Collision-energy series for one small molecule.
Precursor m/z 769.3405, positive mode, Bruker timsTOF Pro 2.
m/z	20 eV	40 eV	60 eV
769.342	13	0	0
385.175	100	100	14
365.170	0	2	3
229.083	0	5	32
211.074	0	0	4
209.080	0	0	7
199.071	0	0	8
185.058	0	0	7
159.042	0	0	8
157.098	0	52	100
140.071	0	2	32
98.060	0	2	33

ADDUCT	[2M+H]+
FRAGMENTS	157.098 C7H13N2O2+; 140.071 C7H10NO2+; 98.060 C5H8NO+
FORMULA	C19H23F3N2O3
SMILES	O=C1CCCC(CC(=O)NC2(c3cccc(C(F)(F)F)c3)CCOCC2)N1
NAME	2-(6-oxopiperidin-2-yl)-N-{4-[3-(trifluoromethyl)phenyl]oxan-4-yl}acetamide
